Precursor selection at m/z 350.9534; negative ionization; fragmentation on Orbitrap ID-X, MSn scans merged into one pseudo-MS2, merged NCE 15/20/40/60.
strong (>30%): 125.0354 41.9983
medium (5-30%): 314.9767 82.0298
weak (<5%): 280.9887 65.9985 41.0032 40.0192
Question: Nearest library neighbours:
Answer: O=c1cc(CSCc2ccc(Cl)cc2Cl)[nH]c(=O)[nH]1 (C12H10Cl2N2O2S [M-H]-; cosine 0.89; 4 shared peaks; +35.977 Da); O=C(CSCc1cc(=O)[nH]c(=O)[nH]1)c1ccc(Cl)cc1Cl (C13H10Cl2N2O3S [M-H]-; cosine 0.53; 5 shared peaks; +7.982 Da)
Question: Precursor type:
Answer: [M+Cl]-
Question: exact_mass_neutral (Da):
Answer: 315.9840
Question: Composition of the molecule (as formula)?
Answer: C12H10Cl2N2O2S
Question: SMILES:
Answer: O=c1cc(CSCc2ccc(Cl)c(Cl)c2)[nH]c(=O)[nH]1
